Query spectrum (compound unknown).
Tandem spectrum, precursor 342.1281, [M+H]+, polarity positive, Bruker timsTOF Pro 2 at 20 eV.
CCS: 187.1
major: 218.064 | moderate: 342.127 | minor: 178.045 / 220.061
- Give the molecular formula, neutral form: C18H19N3O2S
- Annotation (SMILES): CCOc1ccc(-c2csc(Cn3c(C)cc(C)nc3=O)n2)cc1
